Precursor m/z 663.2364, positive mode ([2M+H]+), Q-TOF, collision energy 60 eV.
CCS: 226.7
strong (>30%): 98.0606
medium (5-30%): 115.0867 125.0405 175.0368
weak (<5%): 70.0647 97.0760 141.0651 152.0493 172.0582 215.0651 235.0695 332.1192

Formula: C14H16F3N3O3
Fragments: 175.0368 C8H6F3O+; 115.0867 C5H11N2O+; 98.0606 C5H8NO+
Smiles: CN1CC(NC(=O)NCc2ccc(OC(F)F)c(F)c2)CC1=O
